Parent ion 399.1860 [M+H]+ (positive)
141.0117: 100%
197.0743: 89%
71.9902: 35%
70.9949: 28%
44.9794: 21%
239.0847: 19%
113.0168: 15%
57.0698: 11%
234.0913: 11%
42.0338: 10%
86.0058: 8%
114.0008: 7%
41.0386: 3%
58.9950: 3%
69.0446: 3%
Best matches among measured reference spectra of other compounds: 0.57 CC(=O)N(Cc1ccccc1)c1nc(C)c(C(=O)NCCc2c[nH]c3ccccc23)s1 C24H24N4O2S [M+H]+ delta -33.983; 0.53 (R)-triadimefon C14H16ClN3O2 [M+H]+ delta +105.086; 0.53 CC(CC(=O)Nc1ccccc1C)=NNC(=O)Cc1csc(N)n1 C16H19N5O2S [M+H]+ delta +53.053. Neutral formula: C21H26N4O2S. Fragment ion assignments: 239.0847 C11H15N2O2S+; 197.0743 C9H13N2OS+; 141.0117 C5H5N2OS+. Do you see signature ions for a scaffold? 57.0698 = butyl cation. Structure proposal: CC(=O)N(CC(C)C)c1nc(C)c(C(=O)NCCc2c[nH]c3ccccc23)s1. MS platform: Orbitrap ID-X, MSn scans merged into one pseudo-MS2. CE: NCE 20/30/40/60 merged.
